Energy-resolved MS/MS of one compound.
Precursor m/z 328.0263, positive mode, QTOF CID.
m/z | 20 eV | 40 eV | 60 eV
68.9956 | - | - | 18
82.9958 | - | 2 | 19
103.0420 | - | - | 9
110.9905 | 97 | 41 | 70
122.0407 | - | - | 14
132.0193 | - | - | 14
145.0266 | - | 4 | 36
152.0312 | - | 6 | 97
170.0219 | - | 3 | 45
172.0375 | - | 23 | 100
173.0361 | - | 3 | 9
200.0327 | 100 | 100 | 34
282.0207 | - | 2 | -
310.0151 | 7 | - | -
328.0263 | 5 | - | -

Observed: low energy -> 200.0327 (C9H5F3NO+) base peak; high energy -> 172.0375 (C8H5F3N+) base peak.
What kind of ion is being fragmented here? [M+H]+
Determine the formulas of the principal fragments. 200.0327 C9H5F3NO+; 172.0375 C8H5F3N+; 170.0219 C8H3F3N+; 152.0312 C8H4F2N+; 68.9956 CF3+
What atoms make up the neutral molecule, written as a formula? C14H8F3NO3S
Suggested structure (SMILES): c1(COC(=O)c2ccsc2)nc2cc(C(F)(F)F)ccc2o1
